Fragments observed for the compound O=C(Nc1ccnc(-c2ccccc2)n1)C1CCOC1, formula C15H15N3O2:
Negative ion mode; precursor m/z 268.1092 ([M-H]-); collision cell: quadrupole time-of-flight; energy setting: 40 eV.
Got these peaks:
(170.072, 100) C10H8N3-
(171.055, 7)
(268.109, 3) C15H14N3O2-
CCS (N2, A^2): 167.5
